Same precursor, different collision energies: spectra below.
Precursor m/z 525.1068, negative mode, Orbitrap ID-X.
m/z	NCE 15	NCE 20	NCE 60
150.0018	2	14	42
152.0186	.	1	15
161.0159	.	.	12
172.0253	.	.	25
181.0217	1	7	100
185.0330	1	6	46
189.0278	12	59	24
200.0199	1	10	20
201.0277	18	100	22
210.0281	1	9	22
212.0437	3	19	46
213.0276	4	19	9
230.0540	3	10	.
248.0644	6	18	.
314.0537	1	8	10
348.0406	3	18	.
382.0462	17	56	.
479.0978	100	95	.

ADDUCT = [M+HCOO]-
FRAGMENTS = 212.0437 C9H5F3N3-; 185.0330 C8H4F3N2-; 150.0018 C7H4NOS-
FORMULA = C21H19F3N4O4S
SMILES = Cc1cc(CSc2ccccc2C(=O)NCCNc2ccc(C(F)(F)F)cc2[N+](=O)[O-])on1
